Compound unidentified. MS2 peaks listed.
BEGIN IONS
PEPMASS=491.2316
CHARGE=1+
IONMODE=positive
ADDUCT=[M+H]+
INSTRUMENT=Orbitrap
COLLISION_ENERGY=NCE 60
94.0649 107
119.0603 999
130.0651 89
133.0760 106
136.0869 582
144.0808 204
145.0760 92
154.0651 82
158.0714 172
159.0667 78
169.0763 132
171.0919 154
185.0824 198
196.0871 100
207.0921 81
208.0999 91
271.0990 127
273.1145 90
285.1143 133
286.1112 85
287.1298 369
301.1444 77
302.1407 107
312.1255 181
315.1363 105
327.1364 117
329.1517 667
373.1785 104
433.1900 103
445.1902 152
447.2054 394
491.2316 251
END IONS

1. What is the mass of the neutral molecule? 490.2230
2. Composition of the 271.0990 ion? C17H11N4+
3. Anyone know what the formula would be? C28H26N8O
4. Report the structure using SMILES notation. Cc1ccc(-c2ncn(-c3ccc(Nc4nccc(-c5cccc(N6CCOCC6)c5)n4)cc3)n2)cn1
